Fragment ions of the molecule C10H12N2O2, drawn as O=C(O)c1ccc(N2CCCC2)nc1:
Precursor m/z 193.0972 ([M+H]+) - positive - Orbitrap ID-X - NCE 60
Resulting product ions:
151.0502 100%; 133.0397 26%; 191.0816 21%; 78.0338 18%; 55.0542 11%; 123.0553 9%; 106.0287 8%; 147.0917 7%; 163.0503 7%; 96.0444 6%; 193.0973 6%; 139.0503 5%; 105.0448 5%; 112.0393 5%; 176.0582 4%
